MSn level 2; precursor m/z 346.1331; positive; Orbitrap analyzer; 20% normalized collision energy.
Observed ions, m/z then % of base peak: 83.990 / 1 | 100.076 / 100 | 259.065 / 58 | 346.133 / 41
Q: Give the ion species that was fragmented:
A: [M+H]+
Q: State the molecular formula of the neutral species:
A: C16H19N5O2S
Q: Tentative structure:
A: n1nc(CN2CCOCC2)n2nc(-c3ccccc3OCC)sc12
